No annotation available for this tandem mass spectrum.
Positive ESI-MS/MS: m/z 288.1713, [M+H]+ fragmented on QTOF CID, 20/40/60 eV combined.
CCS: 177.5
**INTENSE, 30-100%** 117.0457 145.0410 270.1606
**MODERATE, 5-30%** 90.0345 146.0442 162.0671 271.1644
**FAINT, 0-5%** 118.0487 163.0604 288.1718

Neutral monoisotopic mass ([M+H]+): 288.1713 - 1.0073 = 287.1640 Da
10 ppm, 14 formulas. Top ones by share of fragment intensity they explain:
C16H21N3O2 +2.3 ppm, 92%
C14H26NO3P -3.5 ppm, 87%
C15H26ClNO2 -4.1 ppm, 87%
Highest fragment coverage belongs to C16H21N3O2, which deviates by +2.3 ppm and has RDBE 8.
Annotated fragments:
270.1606 C16H20N3O+, loss of water (H2O)
162.0671 C8H8N3O+, loss of C8H14O
145.0410 C8H5N2O+, loss of C8H17NO
117.0457 C7H5N2+, loss of C9H17NO2
90.0345 C6H4N+, loss of C10H18N2O2
Fragment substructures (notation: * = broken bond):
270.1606 *C1(CNC(=O)c2cc3cccnc3[nH]2)CCC(C)CC1
162.0671 *NC(=O)c1cc2cccnc2[nH]1
145.0410 *C(=O)c1cc2cccnc2[nH]1
117.0457 *c1cc2cccnc2[nH]1
All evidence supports C16H21N3O2 with the connectivity CC1CCC(O)(CNC(=O)c2cc3cccnc3[nH]2)CC1.
